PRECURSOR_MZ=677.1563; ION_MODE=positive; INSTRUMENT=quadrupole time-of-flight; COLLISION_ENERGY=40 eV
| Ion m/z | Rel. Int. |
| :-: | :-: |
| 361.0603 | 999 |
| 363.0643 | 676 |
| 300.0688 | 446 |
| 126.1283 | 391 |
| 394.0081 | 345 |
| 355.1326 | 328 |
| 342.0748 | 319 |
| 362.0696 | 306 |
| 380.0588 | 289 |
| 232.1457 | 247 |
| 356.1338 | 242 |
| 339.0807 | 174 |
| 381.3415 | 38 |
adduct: [2M+H]+
formula: C14H19BrN4O
smiles: O=C(NCc1ncc(Br)cn1)NC1CC12CCCCC2
